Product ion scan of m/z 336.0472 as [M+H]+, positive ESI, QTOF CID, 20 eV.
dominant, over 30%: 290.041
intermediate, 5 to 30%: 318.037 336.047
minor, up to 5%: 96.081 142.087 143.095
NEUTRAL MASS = 335.0394
PRECURSOR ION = C13H16ClFNO4S+
FRAGMENTS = 318.037 C13H14ClFNO3S+, 290.041 C12H14ClFNO2S+, 143.095 C7H13NO2+
NEUTRAL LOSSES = H2O (water) to 318.037, CH2O2 (formic acid (or H2O + CO)) to 290.041
FORMULA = C13H15ClFNO4S
RDBE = 6
GROUPS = carboxylic acid, sulfonamide, benzene ring, piperidine, aryl fluoride, aryl chloride
SMILES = C1CN(S(=O)(=O)c2cc(F)cc(Cl)c2)CC(C)C1C(=O)O
NAME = 1-(3-chloro-5-fluorobenzenesulfonyl)-3-methylpiperidine-4-carboxylic acid
